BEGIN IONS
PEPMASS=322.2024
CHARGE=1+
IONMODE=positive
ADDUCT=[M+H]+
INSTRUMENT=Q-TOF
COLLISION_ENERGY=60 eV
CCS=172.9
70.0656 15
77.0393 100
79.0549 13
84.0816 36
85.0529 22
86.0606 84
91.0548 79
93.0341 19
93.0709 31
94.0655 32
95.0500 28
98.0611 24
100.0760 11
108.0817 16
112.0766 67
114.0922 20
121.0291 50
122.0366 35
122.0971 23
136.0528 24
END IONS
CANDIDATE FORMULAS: C11H24F5N5 (-0.2 ppm), C18H27NO4 (+3.5 ppm), C18H28ClN3 (-6.4 ppm), C12H28N5O3P (+6.7 ppm), C13H25F2N5O2 (-7.8 ppm); 17 CHNOPSFCl formulas within 10 ppm
FORMULA: C18H27NO4
SMILES: COc1ccccc1OCCN1CCOCC1C1CCCC1O
